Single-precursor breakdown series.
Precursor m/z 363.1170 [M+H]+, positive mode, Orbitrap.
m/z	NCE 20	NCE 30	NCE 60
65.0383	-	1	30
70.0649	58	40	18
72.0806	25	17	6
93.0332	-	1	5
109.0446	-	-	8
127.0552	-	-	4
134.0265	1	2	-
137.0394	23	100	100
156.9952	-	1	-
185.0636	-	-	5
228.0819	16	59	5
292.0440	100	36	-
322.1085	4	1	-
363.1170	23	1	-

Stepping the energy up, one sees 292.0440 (C14H11FNO3S+) lose its lead to 137.0394 (C8H6FO+).
formula	C18H19FN2O3S
smiles	Cc1cc(C(=O)Nc2ccc(S(=O)(=O)N3CCCC3)cc2)ccc1F
